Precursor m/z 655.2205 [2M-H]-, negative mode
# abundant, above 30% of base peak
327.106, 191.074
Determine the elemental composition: C17H14F2N4O
Fragmentation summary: 327.106 C17H13F2N4O-, 191.074 C9H8FN4-
Structure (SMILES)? c1cc(-c2n[nH]c(CNC(=O)Cc3ccc(F)cc3)n2)ccc1F
Which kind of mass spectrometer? Bruker timsTOF Pro 2
CE: 40 eV
CCS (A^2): 249.9
